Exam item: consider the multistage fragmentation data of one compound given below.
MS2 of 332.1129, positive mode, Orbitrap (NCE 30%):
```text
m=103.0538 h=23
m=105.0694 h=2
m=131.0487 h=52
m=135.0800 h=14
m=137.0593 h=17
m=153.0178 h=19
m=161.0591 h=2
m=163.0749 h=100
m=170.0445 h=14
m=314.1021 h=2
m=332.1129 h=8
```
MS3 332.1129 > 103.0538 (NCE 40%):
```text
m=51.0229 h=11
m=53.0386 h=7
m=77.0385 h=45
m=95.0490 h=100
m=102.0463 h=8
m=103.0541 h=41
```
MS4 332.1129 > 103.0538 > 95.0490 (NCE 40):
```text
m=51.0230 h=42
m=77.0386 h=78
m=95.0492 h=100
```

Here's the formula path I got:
C17H18NO6+ -(C9H11NO6)-> C8H7+
Note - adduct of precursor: [M+H]+
Based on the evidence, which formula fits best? C17H17NO6
Any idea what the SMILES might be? COc1cccc2c1OCC(NC(=O)c1cc(C)c(C(=O)O)o1)C2
